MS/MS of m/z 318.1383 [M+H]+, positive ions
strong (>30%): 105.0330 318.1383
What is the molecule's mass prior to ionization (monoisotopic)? 317.1310
Candidate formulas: C15H19N5OS (0.0 ppm), C9H18F3N5O4 (-0.2 ppm), C10H23NO10 (-3.7 ppm); 21 CHNOPSFCl formulas within 5 ppm
What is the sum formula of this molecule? C15H19N5OS
Annotate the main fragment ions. 105.0330 C7H5O+
Annotation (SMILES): CCNc1nc(NCC)nc(SCC(=O)c2ccccc2)n1
Which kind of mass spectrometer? Orbitrap ID-X
CE: 20% (normalized)
